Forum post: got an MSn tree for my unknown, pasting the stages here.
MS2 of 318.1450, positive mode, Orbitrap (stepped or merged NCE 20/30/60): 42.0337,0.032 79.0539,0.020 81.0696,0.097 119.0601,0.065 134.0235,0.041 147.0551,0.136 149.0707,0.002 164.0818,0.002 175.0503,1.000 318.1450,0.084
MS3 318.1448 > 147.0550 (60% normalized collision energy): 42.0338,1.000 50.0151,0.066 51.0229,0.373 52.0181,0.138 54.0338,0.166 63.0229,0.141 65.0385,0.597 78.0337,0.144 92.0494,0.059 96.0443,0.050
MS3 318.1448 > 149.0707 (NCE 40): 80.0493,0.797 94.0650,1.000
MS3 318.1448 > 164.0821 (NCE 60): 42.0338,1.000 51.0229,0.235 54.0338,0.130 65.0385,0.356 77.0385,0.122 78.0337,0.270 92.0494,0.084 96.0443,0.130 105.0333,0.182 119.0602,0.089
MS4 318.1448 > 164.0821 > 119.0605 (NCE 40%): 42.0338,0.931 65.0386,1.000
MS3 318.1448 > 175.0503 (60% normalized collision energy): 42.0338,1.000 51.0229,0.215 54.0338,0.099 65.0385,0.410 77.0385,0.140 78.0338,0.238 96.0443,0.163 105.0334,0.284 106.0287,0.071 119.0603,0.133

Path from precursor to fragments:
C16H20N3O4+ -(C8H13NO3)-> C8H7N2O+
C16H20N3O4+ -(C8H11NO3)-> C8H9N2O+
C16H20N3O4+ -(C8H10O3)-> C8H10N3O+ -(CH3NO)-> C7H7N2+
C16H20N3O4+ -(C7H13NO2)-> C9H7N2O2+
ADDUCT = [M+H]+
FORMULA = C16H19N3O4
SMILES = Cn1cc(C(=O)NC2CCC(C(=O)O)CC2)c(-c2ccco2)n1
